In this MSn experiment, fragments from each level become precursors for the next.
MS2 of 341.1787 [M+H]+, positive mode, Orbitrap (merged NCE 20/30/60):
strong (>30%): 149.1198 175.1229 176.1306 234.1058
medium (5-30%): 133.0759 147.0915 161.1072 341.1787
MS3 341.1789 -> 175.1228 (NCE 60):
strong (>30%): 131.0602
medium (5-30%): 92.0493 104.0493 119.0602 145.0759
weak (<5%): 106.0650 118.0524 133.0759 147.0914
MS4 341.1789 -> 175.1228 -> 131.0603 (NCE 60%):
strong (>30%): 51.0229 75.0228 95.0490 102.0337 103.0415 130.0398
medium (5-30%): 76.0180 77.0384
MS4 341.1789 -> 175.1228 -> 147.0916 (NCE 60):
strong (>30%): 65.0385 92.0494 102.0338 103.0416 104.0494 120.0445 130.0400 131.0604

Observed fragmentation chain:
C19H25N4S+ -(C8H10N2S)-> C11H15N2+ -(C3H8)-> C8H7N2+
C19H25N4S+ -(C8H10N2S)-> C11H15N2+ -(C2H4)-> C9H11N2+
{"formula": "C19H24N4S", "smiles": "CCN(CC)c1ccc(C=NNC(=S)NCc2ccccc2)cc1"}
